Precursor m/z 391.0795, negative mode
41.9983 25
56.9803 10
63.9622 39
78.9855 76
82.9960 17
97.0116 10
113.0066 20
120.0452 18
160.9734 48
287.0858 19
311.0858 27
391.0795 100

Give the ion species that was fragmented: [M-H]-. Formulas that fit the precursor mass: C16H14F2N6O2S (+0.2 ppm), C14H8F4N10 (-0.5 ppm), C18H20N2O4S2 (+0.8 ppm), C21H19F3S2 (-3.2 ppm), C17H15F2N4O3P (+4.6 ppm); 97 CHNOPSFCl formulas within 5 ppm. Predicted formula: C18H20N2O4S2. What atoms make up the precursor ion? C18H19N2O4S2-. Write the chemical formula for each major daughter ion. 311.0858 C17H15N2O2S-; 287.0858 C15H15N2O2S-; 160.9734 C5H5O2S2-; 120.0452 C7H6NO-; 113.0066 C5H5OS-; 78.9855 CH3O2S-; 63.9622 O2S-; 41.9983 CNO-. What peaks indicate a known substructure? 41.9983 = cyanate. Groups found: amide, sulfone, benzene ring, piperidine, thiophene. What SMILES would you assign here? CS(=O)(=O)c1csc(C(=O)N2CCC(NC(=O)c3ccccc3)CC2)c1. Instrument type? Orbitrap ID-X, MSn scans merged into one pseudo-MS2. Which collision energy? stepped or merged NCE 20/30/40/60.
